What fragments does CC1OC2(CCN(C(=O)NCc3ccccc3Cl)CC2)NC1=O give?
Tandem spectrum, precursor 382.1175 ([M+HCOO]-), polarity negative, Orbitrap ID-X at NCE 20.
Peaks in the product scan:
# over 30%
336.1112	169.0973
# 5 to 30%
314.0886	44.9977
# up to 5%
140.0710
